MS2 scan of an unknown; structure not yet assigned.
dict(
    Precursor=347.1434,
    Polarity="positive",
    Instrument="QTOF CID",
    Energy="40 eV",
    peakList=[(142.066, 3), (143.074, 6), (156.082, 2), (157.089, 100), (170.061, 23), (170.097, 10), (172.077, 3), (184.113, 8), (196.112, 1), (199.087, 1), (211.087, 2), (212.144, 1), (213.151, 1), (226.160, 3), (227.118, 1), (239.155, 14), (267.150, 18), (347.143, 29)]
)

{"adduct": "[M+H]+", "neutral_mass": "346.1351", "precursor_ion": "C18H23N2O3S+", "fragments": "267.150 C17H19N2O+; 239.155 C16H19N2+; 170.061 C11H8NO+", "formula": "C18H22N2O3S", "rdbe": "9", "groups": "amide, sulfone, benzene ring, pyridine, piperidine", "name": "6-[2-(methanesulfonylmethyl)piperidine-1-carbonyl]-2-methylquinoline", "smiles": "Cc1ccc2cc(C(=O)N3CCCCC3CS(C)(=O)=O)ccc2n1"}
